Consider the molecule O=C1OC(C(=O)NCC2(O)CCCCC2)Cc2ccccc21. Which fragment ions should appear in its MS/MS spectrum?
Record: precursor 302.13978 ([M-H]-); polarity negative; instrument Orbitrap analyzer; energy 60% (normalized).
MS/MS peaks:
major (> 30 %) at m/z 41.99808 52.01876.
moderate (5–30 %) at m/z 82.02927 130.06549.
